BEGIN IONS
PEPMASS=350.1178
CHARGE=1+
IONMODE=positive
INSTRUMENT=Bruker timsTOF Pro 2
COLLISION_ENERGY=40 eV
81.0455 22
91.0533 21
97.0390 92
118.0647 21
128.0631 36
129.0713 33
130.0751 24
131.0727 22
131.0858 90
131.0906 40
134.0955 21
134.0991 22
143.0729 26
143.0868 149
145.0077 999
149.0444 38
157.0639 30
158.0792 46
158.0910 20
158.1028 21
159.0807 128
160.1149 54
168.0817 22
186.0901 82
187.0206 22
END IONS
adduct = [M+H]+
formula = C16H19N3O4S
precursor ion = C16H20N3O4S+
diagnostic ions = 91.0533 = benzyl/tropylium
smiles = Cc1cccc(C2CN(S(=O)(=O)c3cnn(C)c3)CC2C(=O)O)c1
